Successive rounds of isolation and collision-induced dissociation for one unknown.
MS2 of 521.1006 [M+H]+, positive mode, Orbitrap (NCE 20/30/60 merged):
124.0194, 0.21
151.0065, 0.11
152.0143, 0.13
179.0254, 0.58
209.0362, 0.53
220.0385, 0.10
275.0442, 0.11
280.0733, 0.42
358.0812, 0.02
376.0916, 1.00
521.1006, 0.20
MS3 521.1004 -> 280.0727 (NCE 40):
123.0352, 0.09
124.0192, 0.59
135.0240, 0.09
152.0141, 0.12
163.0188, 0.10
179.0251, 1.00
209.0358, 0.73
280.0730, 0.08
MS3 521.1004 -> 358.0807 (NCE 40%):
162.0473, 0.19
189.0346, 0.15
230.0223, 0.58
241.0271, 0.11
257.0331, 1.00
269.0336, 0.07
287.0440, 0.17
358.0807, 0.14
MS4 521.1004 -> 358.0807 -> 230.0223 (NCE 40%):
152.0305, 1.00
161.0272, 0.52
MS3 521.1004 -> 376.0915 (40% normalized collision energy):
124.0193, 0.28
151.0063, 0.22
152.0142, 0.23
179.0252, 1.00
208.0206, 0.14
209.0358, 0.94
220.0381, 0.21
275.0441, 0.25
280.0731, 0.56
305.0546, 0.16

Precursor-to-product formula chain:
C21H19ClF5N4O4+ -(C9H8ClF4N)-> C12H11FN3O4+
C21H19ClF5N4O4+ -(C6H5ClFN)-> C15H14F4N3O4+
What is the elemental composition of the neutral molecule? C21H18ClF5N4O4
Based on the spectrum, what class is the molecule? Benzene and substituted derivatives / Anilides
Structure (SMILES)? CCn1c(CO)nn(-c2cc(OC(C)C(F)(F)F)c(C(=O)Nc3c(F)cccc3Cl)cc2F)c1=O
